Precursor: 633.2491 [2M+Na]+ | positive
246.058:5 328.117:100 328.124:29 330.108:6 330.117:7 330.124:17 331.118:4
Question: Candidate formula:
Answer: C16H20ClN3O
Question: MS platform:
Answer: Bruker timsTOF Pro 2
Question: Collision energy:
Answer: stepped 20/40/60 eV
Question: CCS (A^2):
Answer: 242.9
